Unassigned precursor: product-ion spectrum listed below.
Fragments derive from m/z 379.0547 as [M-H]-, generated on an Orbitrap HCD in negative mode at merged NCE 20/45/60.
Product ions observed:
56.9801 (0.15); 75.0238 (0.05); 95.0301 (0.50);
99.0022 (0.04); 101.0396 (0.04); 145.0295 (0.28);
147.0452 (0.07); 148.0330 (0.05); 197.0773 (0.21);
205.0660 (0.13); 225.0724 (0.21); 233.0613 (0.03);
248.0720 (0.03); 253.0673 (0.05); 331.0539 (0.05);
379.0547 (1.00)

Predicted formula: C20H13FN2O3S. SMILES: O=C1C(=O)N(c2nccs2)C(c2ccccc2F)C1=C(O)c1ccccc1.
